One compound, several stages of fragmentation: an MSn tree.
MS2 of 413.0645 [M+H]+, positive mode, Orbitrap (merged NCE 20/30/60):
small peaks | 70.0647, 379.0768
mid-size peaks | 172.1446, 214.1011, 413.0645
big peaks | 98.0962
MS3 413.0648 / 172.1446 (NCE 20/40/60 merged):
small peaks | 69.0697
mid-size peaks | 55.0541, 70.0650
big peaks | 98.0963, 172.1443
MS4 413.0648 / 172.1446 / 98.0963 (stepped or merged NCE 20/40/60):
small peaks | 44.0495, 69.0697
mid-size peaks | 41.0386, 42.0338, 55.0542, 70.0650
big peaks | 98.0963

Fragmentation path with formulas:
C16H22BrN4O2S+, minus C8H4BrNOS gives C8H18N3O+, minus C2H6N2O gives C6H12N+
1. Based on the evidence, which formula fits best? C16H21BrN4O2S
2. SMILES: O=C(CCN1CCCCC1)NNC(=S)NC(=O)c1ccc(Br)cc1
